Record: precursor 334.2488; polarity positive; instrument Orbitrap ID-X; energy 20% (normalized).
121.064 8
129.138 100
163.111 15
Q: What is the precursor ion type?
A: [M+H]+
Q: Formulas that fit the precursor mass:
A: C19H31N3O2 (-0.3 ppm), C14H32ClN7 (+2.3 ppm), C12H31N9S (-2.4 ppm), C16H32FN3O3 (-3.7 ppm); 5 CHNOPSFCl formulas within 5 ppm
Q: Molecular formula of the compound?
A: C19H31N3O2
Q: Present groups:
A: tertiary amine; urea; benzene ring; piperazine
Q: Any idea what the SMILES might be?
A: CC(C)Oc1ccc(C(C)NC(=O)N2CCN(C(C)C)CC2)cc1
